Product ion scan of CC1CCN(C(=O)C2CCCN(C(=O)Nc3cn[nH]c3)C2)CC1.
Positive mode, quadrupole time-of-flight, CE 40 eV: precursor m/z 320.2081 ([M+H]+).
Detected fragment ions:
126.092(100%)|237.160(26%)|112.113(13%)|83.086(9%)|84.082(8%)|209.166(6%)|112.077(5%)|211.181(3%)
